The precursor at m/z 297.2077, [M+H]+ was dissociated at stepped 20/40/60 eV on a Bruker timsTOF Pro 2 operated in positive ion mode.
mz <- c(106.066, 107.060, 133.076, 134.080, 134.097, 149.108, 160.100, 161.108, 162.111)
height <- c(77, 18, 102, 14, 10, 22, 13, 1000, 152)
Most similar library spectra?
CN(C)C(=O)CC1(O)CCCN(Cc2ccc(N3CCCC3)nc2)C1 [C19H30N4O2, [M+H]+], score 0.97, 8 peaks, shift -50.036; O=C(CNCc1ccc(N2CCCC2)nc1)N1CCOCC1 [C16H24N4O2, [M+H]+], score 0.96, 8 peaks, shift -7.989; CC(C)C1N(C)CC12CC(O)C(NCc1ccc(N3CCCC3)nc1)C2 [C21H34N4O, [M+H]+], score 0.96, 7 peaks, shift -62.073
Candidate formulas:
C18H24N4 (+1.1 ppm), C10H28N6O2S (+3.3 ppm), C15H30F2OS (+6.3 ppm), C14H30ClFN2O (-8.9 ppm); 13 CHNOPSFCl formulas within 10 ppm
Candidate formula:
C18H24N4
What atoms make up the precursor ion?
C18H25N4+
Which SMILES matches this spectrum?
CN(CCc1ccncc1)Cc1ccc(N2CCCC2)nc1
